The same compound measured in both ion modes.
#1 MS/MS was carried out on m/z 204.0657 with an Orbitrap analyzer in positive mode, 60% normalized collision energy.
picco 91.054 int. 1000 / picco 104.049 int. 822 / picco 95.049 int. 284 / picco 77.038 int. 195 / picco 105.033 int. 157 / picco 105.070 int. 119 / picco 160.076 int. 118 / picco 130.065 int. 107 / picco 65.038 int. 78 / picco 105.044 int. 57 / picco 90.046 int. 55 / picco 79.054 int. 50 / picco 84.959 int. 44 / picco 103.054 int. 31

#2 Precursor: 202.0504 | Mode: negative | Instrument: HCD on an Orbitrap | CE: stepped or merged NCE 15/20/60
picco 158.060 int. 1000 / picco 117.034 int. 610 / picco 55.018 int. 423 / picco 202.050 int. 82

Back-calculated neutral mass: 203.0584 from 204.0657 as [M+H]+; 203.0577 from 202.0504 as [M-H]-.
Identify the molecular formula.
C11H9NO3
Key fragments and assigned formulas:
from the [M-H]- precursor, 158.060 C10H8NO-
Proposed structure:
Cc1nc(-c2ccccc2)oc1C(=O)O
